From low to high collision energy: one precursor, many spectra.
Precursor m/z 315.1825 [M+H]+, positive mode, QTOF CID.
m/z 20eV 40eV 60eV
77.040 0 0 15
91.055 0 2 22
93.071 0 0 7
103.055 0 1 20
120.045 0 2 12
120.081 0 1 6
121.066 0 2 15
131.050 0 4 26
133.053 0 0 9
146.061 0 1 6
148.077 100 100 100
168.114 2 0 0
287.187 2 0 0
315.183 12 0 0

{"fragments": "148.077 C9H10NO+; 131.050 C9H7O+; 121.066 C8H9O+; 120.045 C7H6NO+; 103.055 C8H7+; 91.055 C7H7+; 77.040 C6H5+", "formula": "C17H22N4O2", "smiles": "CC(C)Cn1cc(NC(=O)C2NCCOc3ccccc32)cn1"}
